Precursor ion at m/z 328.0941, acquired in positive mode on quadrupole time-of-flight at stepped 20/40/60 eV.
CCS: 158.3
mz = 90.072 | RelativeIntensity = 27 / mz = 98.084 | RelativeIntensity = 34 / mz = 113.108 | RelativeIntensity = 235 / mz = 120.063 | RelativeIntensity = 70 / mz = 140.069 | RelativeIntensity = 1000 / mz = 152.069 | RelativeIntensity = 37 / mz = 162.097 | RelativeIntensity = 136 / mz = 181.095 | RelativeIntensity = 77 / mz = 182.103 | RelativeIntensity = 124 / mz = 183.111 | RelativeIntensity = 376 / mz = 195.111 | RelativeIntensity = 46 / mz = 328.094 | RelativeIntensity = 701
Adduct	[M+H]+
Neutral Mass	327.0864
Formula	C11H16F3N3O3S
Fragments	183.111 C7H14F3N2+; 181.095 C7H12F3N2+; 140.069 C5H9F3N+; 120.063 C5H8F2N+; 113.108 C6H13N2+
Smiles	CC(N1CCN(S(=O)(=O)Cc2ccon2)CC1)C(F)(F)F
